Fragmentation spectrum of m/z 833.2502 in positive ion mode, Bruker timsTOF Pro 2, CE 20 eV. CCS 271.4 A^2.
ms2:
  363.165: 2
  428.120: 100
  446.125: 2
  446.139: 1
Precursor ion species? [2M+Na]+
Which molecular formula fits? C20H18F3N3O3
